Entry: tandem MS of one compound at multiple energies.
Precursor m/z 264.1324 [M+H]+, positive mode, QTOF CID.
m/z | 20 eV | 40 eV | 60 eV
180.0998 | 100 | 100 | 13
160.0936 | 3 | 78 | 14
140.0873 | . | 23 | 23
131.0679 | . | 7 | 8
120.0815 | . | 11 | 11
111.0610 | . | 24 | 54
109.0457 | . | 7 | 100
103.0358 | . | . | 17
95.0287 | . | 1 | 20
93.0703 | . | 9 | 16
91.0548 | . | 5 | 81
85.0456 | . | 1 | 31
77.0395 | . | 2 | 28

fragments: 180.0998 C8H13F3N+; 160.0936 C8H12F2N+; 140.0873 C8H11FN+; 111.0610 C7H8F+; 103.0358 C5H5F2+; 93.0703 C7H9+; 91.0548 C7H7+; 85.0456 C5H6F+
formula: C11H16F3N3O
smiles: Cc1noc(CN2CCC(C(F)(F)F)C2(C)C)n1
